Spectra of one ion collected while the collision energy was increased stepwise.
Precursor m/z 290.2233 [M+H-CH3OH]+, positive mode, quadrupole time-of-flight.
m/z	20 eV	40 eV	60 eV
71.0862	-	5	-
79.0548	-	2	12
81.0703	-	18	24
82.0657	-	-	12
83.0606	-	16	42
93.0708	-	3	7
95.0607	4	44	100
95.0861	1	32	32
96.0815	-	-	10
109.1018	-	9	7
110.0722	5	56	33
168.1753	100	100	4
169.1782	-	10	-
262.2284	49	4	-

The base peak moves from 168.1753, C11H22N+, at the lowest energy to 95.0607, C5H7N2+, at the highest.
1. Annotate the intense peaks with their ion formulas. 262.2284 C16H28N3+; 168.1753 C11H22N+; 110.0722 C5H8N3+; 95.0861 C7H11+; 95.0607 C5H7N2+; 83.0606 C4H7N2+; 82.0657 C5H8N+; 81.0703 C6H9+
2. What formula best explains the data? C18H31N3O2
3. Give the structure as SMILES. C1(NC(=O)C(OC)c2cnn(C)c2)CCC(C(C)(C)CC)CC1
